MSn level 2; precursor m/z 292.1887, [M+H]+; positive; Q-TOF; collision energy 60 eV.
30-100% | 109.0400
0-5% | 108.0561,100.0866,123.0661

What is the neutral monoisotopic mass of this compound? 291.1808
Candidate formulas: C13H21N7O (+2.3 ppm), C11H26N5O2P (-3.4 ppm), C8H21F4N7 (+6.8 ppm); 13 CHNOPSFCl formulas within 10 ppm
What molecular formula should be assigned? C13H21N7O
Proposed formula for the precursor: C13H22N7O+
Fragmentation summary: 109.0400 C5H5N2O+
Functional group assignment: amide, pyrazole
Enter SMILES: Cc1cc(C(=O)NCC(C)c2nnn[nH]2)nn1C(C)(C)C
Compound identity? 1-tert-butyl-5-methyl-N-[2-(1H-1,2,3,4-tetrazol-5-yl)propyl]-1H-pyrazole-3-carboxamide
